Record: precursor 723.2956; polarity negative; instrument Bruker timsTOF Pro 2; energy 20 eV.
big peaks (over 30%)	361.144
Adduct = [2M-H]-
Neutral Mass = 362.1512
Formula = C15H26N2O6S
Rdbe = 4
